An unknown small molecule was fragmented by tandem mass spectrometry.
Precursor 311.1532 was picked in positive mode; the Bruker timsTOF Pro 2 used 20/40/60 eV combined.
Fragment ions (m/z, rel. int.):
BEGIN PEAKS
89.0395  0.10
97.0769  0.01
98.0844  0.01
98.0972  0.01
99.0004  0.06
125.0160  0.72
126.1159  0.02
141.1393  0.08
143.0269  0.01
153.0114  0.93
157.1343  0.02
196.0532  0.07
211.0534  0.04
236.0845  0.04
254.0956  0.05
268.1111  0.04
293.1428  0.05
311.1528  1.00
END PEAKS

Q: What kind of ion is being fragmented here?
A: [M+H]+
Q: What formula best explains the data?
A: C16H23ClN2O2
Q: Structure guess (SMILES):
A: c1(Cl)cc(C)cc(C(=O)N2CCN(CC(C)O)CC2C)c1
